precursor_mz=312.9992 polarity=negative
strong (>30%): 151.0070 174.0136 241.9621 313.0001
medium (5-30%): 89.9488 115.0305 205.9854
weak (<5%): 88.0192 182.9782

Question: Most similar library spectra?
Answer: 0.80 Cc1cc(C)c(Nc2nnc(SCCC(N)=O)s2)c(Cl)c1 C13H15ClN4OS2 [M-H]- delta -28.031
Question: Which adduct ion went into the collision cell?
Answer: [M-H]-
Question: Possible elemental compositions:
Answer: C11H11ClN4OS2 (+0.6 ppm), C10H13Cl2FN2O2S (+1.9 ppm), C10H7ClN4O6 (+3.4 ppm), C6H13Cl2FN2O7 (-6.1 ppm); 88 CHNOPSFCl formulas within 10 ppm
Question: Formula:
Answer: C11H11ClN4OS2
Question: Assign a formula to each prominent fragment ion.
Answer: 241.9621 C8H5ClN3S2-, 205.9854 C8H4N3S2-, 174.0136 C8H4N3S-
Question: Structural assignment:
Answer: NC(=O)CCSc1nnc(Nc2ccccc2Cl)s1
Question: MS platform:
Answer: Bruker timsTOF Pro 2
Question: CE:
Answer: stepped 20/40/60 eV
Question: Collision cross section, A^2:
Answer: 166.8
